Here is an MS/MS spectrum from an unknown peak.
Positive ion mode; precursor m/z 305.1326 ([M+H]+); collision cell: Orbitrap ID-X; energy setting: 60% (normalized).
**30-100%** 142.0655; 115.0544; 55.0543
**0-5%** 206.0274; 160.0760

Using [M+H]+, the arithmetic 305.1326 - 1.0073 gives 304.1253 Da for M.
Accurate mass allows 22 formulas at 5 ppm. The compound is C16H20N2O2S (+2.5 ppm, 8 rings plus double bonds).
Annotated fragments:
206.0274 C10H8NO2S+, loss of C6H13N
142.0655 C10H8N+, loss of C6H13NO2S
55.0543 C4H7+, loss of C12H14N2O2S
Substructure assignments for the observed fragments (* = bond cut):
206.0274 *S(=O)(=O)c1cccc2ccc(C)nc12
142.0655 *c1cccc2ccc(C)nc12
55.0543 *C1CCC1
The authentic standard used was N-(1-cyclobutylethyl)-2-methylquinoline-8-sulfonamide, C16H20N2O2S, SMILES Cc1ccc2cccc(S(=O)(=O)NC(C)C3CCC3)c2n1.
